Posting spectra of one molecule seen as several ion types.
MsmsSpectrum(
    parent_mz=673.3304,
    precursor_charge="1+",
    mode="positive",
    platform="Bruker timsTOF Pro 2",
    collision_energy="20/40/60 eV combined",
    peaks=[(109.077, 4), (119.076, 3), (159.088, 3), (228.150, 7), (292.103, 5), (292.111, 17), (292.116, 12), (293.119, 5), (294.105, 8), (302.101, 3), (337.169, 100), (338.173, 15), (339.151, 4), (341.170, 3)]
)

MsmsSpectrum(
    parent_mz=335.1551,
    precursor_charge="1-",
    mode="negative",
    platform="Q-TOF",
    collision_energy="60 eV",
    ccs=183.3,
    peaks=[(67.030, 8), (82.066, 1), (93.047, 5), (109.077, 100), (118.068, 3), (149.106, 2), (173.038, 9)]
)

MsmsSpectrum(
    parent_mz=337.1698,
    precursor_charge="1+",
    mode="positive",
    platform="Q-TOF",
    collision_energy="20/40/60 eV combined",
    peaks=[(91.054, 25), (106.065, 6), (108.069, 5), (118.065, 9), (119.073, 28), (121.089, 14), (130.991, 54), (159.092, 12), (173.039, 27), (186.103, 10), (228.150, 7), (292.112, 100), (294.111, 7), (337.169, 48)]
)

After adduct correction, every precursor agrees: 336.1616 from 673.3304 as [2M+H]+, 336.1624 from 335.1551 as [M-H]-, 336.1625 from 337.1698 as [M+H]+.
Suggest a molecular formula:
C16H24N4O2S
What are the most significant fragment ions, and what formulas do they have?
from the [M-H]- precursor, 173.038 C6H9N2O2S-, 109.077 C6H9N2-, 93.047 C5H5N2-, 67.030 C3H3N2-
Best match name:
N-{5-[(dimethylamino)methyl]-2-methylphenyl}-1-(propan-2-yl)-1H-pyrazole-4-sulfonamide
Give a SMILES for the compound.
Cc1ccc(CN(C)C)cc1NS(=O)(=O)c1cnn(C(C)C)c1
